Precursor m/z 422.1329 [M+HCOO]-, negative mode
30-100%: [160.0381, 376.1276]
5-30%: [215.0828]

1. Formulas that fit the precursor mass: C17H23N5OS2 (+0.8 ppm), C19H18F3N3O2 (-1.1 ppm), C15H25FN3O3PS (+2.3 ppm), C14H30ClFNO3PS (-2.5 ppm), C19H24ClN3OS (+4.9 ppm); 53 CHNOPSFCl formulas within 5 ppm
2. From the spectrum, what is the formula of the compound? C19H18F3N3O2
3. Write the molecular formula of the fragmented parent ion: C20H19F3N3O4-
4. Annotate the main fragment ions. 376.1276 C19H17F3N3O2-; 215.0828 C12H11N2O2-; 160.0381 C7H5F3N-
5. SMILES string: O=C(NCC1CC(=O)N(c2ccccc2)C1)Nc1ccccc1C(F)(F)F
6. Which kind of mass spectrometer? Orbitrap ID-X
7. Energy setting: 20% (normalized)
